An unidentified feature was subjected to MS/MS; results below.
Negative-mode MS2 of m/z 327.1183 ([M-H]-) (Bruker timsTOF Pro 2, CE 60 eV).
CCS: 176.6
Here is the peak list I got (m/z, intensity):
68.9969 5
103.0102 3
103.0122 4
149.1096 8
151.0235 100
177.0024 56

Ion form [M-H]-; neutral M computed as 327.1183 + 1.0073 = 328.1256.
59 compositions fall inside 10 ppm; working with C13H15F3N6O (-1.1 ppm; RDBE 8).
Here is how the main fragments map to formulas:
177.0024 C4F3N4O-, loss of C9H14N2
151.0235 C3H2F3N4-, loss of C10H12N2O
68.9969 CF3-, loss of C12H14N6O
Fragment-to-structure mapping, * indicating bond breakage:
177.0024 *C(=O)Nc1nnc(C(F)(F)F)[nH]1
151.0235 *Nc1nnc(C(F)(F)F)[nH]1
68.9969 *C(F)(F)F
With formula C13H15F3N6O, the structure that explains the spectrum is O=C(Nc1nnc(C(F)(F)F)[nH]1)c1cc(C2CCCCC2)n[nH]1.
